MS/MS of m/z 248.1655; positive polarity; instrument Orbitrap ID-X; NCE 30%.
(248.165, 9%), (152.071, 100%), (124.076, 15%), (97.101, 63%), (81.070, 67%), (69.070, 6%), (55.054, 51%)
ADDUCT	[M+H-H2O]+
NEUTRAL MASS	265.1678
FORMULA	C15H23NO3
FRAGMENTS	152.071 C8H10NO2+; 124.076 C7H10NO+; 97.101 C7H13+; 81.070 C6H9+; 55.054 C4H7+
SMILES	CC1CCC(NC(=O)C2CC=CCC2C(=O)O)CC1
